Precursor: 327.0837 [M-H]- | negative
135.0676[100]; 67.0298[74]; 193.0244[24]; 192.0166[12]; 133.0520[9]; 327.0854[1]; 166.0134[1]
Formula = C15H13FN6S
Fragments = 67.0298 C3H3N2-
Smiles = Fc1ccc(-c2cn3nc(NCCn4ccnc4)sc3n2)cc1
Instrument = Orbitrap ID-X
Collision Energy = NCE 30
